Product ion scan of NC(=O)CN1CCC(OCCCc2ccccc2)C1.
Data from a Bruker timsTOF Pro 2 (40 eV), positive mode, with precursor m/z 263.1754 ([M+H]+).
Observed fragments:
    82.065  100
    91.055  61
    84.081  34
    70.065  20
    218.154  17
    99.092  5
    127.087  4
    80.050  3
    100.075  2
    119.086  2
